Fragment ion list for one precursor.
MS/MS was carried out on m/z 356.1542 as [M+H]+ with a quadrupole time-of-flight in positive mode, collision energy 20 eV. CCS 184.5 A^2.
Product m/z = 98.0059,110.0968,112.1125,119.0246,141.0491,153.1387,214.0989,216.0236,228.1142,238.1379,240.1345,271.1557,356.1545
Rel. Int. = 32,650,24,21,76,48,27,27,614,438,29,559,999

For [M+H]+ the neutral molecule weighs 356.1542 - 1.0073 = 355.1469.
Taking C18H21N5OS from the 56 candidates at 10 ppm (+0.7 ppm error, RDBE 11).
Main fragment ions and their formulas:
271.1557 C15H19N4O+, loss of C3H3NS
238.1379 C12H20N3S+, loss of C6H2N2O
228.1142 C13H14N3O+, loss of C5H8N2S
153.1387 C9H17N2+, loss of C9H5N3OS
141.0491 C6H9N2S+, loss of C12H13N3O
110.0968 C7H12N+, loss of C11H10N4OS
98.0059 C4H4NS+, loss of C14H18N4O
Substructures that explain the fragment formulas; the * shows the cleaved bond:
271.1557 *CN(C)C1CC12CCN(C(=O)c1c[nH]c(C#N)c1)CC2
238.1379 *N1CCC2(CC1)CC2N(C)Cc1nccs1
228.1142 *C1CC12CCN(C(=O)c1c[nH]c(C#N)c1)CC2
153.1387 *CN(C)C1CC12CCN(*)CC2
With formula C18H21N5OS, the structure that explains the spectrum is C1CC2(CCN1C(=O)c1c[nH]c(C#N)c1)CC2N(C)Cc1nccs1.
